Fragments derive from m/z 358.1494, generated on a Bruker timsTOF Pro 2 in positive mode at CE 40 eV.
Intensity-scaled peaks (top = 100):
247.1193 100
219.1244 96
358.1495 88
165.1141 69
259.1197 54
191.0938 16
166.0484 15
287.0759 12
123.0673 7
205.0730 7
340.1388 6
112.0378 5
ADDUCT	[M+H]+
FORMULA	C15H18F3N5O2
SMILES	O=C(Nc1cncnc1N1CCCC1)C1CC(=O)N(CC(F)(F)F)C1
